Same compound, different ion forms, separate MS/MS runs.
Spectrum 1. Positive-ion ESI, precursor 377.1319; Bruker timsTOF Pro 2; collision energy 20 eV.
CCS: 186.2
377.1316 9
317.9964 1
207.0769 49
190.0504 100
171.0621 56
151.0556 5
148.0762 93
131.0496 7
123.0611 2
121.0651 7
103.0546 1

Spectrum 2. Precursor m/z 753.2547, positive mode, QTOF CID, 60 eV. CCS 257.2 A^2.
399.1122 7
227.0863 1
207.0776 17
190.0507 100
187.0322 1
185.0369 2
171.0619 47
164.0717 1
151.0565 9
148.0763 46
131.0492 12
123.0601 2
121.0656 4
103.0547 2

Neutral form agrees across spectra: 376.1246 from 377.1319 as [M+H]+, 376.1237 from 753.2547 as [2M+H]+.
{"formula": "C19H18F2N2O4", "fragments": "from the [2M+H]+ precursor, 171.0619 C9H9F2O+; 131.0492 C9H7O+", "smiles": "CC(NC(=O)c1cccc(N2CCOC2=O)c1)c1ccccc1OC(F)F", "name": "N-{1-[2-(difluoromethoxy)phenyl]ethyl}-3-(2-oxo-1,3-oxazolidin-3-yl)benzamide"}
